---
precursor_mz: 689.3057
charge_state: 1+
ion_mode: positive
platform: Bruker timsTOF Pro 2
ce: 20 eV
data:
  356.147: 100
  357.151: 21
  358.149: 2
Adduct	[2M+Na]+
Formula	C18H23NO5
Precursor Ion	C36H46N2NaO10+
Fragments	356.147 C18H23NNaO5+
